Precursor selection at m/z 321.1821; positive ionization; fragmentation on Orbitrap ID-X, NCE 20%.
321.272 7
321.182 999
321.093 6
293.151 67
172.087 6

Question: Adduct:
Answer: [M+H]+
Question: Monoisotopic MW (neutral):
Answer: 320.1749
Question: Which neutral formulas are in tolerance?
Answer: C10H21F5N6 (+0.1 ppm), C14H25FN2O5 (+0.2 ppm), C18H20N6 (-0.4 ppm), C15H29O5P (-1.4 ppm), C16H29ClO4 (-1.9 ppm); 14 CHNOPSFCl formulas within 5 ppm
Question: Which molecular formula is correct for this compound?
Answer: C18H20N6
Question: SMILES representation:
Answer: N#Cc1cccc(N2CCN(c3cc(C4CCC4)ncn3)CC2)n1
